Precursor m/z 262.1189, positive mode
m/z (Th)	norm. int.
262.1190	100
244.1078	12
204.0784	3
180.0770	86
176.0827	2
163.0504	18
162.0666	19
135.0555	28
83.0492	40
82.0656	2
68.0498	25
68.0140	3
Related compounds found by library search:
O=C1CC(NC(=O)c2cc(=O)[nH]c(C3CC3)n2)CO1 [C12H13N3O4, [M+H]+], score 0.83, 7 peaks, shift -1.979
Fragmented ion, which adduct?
[M+H]+
What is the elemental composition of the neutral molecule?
C13H15N3O3
Top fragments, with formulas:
180.0770 C8H10N3O2+; 162.0666 C8H8N3O+; 135.0555 C7H7N2O+; 83.0492 C5H7O+; 68.0498 C4H6N+
Elucidated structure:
C=C1COCC1NC(=O)c1cc(=O)[nH]c(C2CC2)n1
Common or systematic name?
2-cyclopropyl-N-(4-methylideneoxolan-3-yl)-6-oxo-1,6-dihydropyrimidine-4-carboxamide
MS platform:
Bruker timsTOF Pro 2
Which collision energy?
stepped 20/40/60 eV
Collision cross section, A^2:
164.9
